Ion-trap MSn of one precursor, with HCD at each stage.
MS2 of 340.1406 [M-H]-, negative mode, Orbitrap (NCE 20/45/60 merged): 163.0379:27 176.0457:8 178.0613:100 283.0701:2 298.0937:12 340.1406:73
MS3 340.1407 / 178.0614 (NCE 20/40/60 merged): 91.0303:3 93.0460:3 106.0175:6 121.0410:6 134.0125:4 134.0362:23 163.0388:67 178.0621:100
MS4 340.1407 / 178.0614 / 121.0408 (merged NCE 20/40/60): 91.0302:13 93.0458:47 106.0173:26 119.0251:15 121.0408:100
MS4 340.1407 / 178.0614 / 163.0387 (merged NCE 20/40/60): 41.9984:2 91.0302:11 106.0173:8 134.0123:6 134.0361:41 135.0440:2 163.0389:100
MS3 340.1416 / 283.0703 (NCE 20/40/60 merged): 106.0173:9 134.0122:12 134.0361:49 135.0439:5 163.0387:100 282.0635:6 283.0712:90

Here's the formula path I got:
C17H18N5O3-, minus C9H10N2O gives C8H8N3O2-, minus C2H3NO gives C6H5N2O-
C17H18N5O3-, minus C9H10N2O gives C8H8N3O2-, minus CH3 gives C7H5N3O2-
C17H18N5O3-, minus C4H9 gives C13H9N5O3-
{"formula": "C17H19N5O3", "smiles": "CCCn1c(C(=O)Nc2cccnc2)cc2c(=O)n(C)c(=O)n(C)c21", "name": "1,3-dimethyl-2,4-dioxo-7-propyl-N-(pyridin-3-yl)-2,3,4,7-tetrahydro-1H-pyrrolo[2,3-d]pyrimidine-6-carboxamide"}
